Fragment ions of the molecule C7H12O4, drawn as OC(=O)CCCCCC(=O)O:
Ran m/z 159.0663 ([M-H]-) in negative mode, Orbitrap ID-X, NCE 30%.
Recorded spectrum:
- tall (over 30%): 95.0498 [C6H7O-],97.0655 [C6H9O-]
- medium (5 to 30%): 115.0761 [C6H11O2-],159.0659 [C7H11O4-]
- short (up to 5%): 44.9978 [CHO2-],69.0342 [C4H5O-]
